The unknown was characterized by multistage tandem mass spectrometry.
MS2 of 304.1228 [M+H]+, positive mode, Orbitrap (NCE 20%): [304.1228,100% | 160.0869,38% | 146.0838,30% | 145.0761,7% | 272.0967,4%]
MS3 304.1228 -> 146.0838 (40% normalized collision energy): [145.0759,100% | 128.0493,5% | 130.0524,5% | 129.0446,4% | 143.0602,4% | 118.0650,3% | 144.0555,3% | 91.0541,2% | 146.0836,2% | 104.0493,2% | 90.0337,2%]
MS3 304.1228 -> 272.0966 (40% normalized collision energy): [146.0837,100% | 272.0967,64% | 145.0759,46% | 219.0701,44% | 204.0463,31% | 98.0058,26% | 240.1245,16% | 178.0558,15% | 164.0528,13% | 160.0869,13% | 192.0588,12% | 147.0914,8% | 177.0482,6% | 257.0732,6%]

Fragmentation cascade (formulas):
C14H18N5OS+ -(CH4O)-> C13H14N5S+
{"formula": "C14H17N5OS", "smiles": "n1c(-c2ccc(N(C)C)cc2)sc2nnc(CCOC)n12"}
